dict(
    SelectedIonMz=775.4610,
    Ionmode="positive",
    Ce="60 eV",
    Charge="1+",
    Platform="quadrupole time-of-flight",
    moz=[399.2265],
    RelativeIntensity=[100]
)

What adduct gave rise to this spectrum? [2M+Na]+
Neutral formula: C21H32N2O4
Which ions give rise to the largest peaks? 399.2265 C21H32N2NaO4+
